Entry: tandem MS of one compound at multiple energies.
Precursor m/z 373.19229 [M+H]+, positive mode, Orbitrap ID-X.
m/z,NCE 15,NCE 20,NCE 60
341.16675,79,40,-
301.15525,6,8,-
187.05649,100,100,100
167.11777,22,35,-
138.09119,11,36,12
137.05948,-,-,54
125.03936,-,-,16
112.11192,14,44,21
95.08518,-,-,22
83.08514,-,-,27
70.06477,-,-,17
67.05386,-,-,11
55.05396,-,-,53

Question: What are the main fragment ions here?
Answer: 341.16675 C17H23F2N2O3+; 187.05649 C9H9F2O2+; 167.11777 C9H15N2O+; 138.09119 C8H12NO+; 137.05948 C8H9O2+; 125.03936 C7H6FO+; 112.11192 C7H14N+; 95.08518 C7H11+
Question: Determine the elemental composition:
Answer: C18H26F2N2O4
Question: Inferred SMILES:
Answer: COc1ccc(CNC(=O)N2CCCC(C)(OC)CC2)cc1OC(F)F
